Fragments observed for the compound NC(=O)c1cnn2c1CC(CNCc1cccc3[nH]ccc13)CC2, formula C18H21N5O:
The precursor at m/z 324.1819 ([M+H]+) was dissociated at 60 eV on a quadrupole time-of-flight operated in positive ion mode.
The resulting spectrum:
strong (>30%): 130.066 [C9H8N+]
medium (5-30%): 77.039 [C6H5+] 103.055
weak (<5%): 128.050 [C9H6N+]
Ion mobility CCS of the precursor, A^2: 175.2
